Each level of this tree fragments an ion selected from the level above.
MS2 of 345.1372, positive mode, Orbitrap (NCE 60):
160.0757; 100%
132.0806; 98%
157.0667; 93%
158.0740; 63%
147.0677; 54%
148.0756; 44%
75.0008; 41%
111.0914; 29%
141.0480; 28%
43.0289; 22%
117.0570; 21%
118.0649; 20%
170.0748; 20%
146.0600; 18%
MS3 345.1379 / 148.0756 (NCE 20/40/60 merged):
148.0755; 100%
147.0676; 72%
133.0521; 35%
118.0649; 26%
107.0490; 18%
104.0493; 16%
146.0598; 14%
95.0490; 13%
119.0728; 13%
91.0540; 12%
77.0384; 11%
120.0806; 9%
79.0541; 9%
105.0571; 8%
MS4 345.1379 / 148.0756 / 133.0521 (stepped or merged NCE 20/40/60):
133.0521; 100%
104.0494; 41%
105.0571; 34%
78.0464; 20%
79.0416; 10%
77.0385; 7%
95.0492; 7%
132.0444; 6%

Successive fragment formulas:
C17H21N4O2S+, minus C8H11N3OS gives C9H10NO+, minus CH3 gives C8H7NO+
Determine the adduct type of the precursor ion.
[M+H]+
Which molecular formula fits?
C17H20N4O2S
Proposed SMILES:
CC(C)Cc1nnc(NC(=O)COc2cccc3c2ccn3C)s1
